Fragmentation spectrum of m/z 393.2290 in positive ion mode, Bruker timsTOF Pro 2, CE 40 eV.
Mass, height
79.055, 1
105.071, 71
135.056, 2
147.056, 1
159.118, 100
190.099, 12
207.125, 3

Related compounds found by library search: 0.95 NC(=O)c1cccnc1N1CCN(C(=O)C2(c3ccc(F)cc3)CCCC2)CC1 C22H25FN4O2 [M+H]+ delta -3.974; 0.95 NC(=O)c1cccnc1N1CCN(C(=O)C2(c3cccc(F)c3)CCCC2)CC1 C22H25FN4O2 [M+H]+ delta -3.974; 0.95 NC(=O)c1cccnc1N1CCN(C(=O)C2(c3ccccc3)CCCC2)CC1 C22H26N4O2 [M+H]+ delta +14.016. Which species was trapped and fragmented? [M+H]+. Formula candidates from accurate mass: C23H28N4O2 (+1.3 ppm), C22H32O6 (+4.7 ppm), C15H33ClN8S (-5.1 ppm), C21H38Cl2O2 (-8.1 ppm), C28H28N2 (-9.0 ppm); 54 CHNOPSFCl formulas within 10 ppm. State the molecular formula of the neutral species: C23H28N4O2. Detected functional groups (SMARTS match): amide, benzene ring, pyridine, piperazine. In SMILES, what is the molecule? Cc1cccc(C2(C(=O)N3CCN(c4ncccc4C(N)=O)CC3)CCCC2)c1. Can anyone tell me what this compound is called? 2-{4-[1-(3-methylphenyl)cyclopentanecarbonyl]piperazin-1-yl}pyridine-3-carboxamide.
